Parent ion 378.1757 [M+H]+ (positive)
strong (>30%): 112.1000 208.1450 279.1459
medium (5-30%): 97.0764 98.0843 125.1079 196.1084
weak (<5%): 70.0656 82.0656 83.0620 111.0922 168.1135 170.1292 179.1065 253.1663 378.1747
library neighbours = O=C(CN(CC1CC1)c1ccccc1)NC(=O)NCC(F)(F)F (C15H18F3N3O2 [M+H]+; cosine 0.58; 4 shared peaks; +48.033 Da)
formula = C15H22F3N5O3
smiles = Cc1cc(CN2CCN(C(C)C(=O)NC(=O)NCC(F)(F)F)CC2)no1
instrument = Bruker timsTOF Pro 2
collision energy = stepped 20/40/60 eV
ccs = 188.9
